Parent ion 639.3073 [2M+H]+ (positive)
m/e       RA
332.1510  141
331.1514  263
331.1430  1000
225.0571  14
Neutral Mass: 319.1508
Formula: C14H20F3N3O2
Instrument: Bruker timsTOF Pro 2
Collision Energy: 20/40/60 eV combined
